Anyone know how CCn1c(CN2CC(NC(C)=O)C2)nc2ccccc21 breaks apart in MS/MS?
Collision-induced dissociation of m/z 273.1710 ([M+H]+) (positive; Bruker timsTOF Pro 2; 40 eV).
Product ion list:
m/z (Th):
91.055 92.050 104.051 118.066 119.061 127.087 131.061 133.076 147.093 159.093
intensity:
7 7 3 15 20 8 19 2 34 100
ion:
- - - - [C7H7N2+] [C6H11N2O+] [C8H7N2+] [C8H9N2+] [C9H11N2+] [C10H11N2+]
CCS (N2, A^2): 161.0
